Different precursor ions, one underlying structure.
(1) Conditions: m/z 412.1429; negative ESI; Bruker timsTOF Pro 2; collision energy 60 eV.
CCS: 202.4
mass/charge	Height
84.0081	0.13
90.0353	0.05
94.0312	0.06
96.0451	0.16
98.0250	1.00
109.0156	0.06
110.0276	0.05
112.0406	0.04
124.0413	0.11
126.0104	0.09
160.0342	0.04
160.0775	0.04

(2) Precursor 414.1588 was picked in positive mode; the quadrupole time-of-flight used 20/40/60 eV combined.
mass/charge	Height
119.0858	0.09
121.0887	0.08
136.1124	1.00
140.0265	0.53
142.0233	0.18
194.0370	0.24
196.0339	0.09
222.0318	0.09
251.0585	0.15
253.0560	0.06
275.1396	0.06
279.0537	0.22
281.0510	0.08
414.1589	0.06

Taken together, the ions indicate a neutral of 413.1502 from 412.1429 as [M-H]-; 413.1515 from 414.1588 as [M+H]+.
Q: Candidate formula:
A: C22H24ClN3O3
Q: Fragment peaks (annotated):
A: from the [M+H]+ precursor, 279.0537 C13H12ClN2O3+, 251.0585 C12H12ClN2O2+, 194.0370 C10H9ClNO+, 140.0265 C7H7ClN+, 136.1124 C9H14N+
Q: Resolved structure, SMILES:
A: Cc1cc(C)c(NC(=O)CNC(=O)C2CC(=O)N(c3ccccc3Cl)C2)c(C)c1
